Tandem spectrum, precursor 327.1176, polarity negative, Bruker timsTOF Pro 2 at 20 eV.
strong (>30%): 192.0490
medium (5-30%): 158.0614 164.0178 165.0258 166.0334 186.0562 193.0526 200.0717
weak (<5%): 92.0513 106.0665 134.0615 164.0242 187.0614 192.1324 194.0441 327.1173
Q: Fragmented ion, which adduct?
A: [M-H]-
Q: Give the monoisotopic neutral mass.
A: 328.1245
Q: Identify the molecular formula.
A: C18H20N2O2S
Q: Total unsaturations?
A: 10
Q: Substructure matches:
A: amide; thioether; benzene ring
Q: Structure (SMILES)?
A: Cc1ccccc1NC(=O)C(C)SCC(=O)Nc1ccccc1
Q: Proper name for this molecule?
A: N-(2-methylphenyl)-2-{[(phenylcarbamoyl)methyl]sulfanyl}propanamide
